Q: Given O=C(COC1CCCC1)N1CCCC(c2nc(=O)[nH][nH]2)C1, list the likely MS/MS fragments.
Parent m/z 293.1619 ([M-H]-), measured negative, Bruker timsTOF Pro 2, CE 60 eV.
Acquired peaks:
MAJOR: 167.094 | MODERATE: 98.036 / 110.036 | MINOR: 138.069 / 165.078 / 168.090
Ion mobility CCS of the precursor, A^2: 172.0
